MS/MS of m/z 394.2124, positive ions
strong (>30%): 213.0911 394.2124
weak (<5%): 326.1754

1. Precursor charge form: [M+H]+
2. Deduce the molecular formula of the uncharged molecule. C23H27N3O3
3. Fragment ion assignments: 213.0911 C14H13O2+
4. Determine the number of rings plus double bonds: 12
5. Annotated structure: COc1ccccc1Oc1ccc(CNC2CC(Cn3ccnc3)CC2O)cc1
6. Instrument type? Orbitrap ID-X
7. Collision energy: NCE 20
